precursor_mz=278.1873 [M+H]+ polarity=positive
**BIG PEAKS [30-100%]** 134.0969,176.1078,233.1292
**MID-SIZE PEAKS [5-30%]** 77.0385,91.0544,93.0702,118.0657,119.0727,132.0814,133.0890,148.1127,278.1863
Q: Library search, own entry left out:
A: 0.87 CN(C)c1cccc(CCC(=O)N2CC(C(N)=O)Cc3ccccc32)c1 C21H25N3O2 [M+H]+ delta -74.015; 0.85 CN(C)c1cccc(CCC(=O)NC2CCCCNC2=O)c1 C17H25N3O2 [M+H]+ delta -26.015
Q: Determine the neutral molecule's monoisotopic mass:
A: 277.1790
Q: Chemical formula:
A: C15H23N3O2
Q: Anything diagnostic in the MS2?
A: 91.0544 = benzyl/tropylium, 77.0385 = phenyl
Q: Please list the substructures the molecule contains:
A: amide, aniline nitrogen, benzene ring
Q: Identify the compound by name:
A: 3-[3-(dimethylamino)phenyl]-N-[(ethylcarbamoyl)methyl]propanamide
Q: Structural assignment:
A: CCNC(=O)CNC(=O)CCc1cccc(N(C)C)c1
Q: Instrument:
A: Bruker timsTOF Pro 2
Q: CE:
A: stepped 20/40/60 eV
Q: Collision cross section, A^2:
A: 162.5
